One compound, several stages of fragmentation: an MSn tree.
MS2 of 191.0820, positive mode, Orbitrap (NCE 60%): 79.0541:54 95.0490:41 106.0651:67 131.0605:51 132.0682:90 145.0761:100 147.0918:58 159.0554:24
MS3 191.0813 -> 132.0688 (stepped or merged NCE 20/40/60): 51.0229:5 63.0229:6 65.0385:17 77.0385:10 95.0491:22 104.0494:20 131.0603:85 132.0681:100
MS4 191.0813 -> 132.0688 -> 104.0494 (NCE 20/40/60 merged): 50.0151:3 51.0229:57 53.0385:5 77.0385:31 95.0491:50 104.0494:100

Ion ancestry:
C10H11N2O2+ -(C2H3O2)-> C8H8N2+ -(CH2N)-> C7H6N+
In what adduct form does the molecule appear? [M+H]+
Neutral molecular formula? C10H10N2O2
Best-matching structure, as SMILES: Cc1nc2ccc(C(=O)O)cc2n1C
